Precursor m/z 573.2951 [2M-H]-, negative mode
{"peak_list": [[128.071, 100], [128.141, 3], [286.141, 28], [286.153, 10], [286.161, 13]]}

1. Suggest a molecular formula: C17H21NO3
2. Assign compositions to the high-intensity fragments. 128.071 C6H10NO2-
3. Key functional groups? carboxylic acid, amide, benzene ring
4. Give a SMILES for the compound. C1CCC(NC(=O)Cc2cccc(C3CC3)c2)(C(=O)O)C1
5. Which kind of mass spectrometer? Bruker timsTOF Pro 2
6. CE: 40 eV
7. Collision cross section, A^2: 239.2
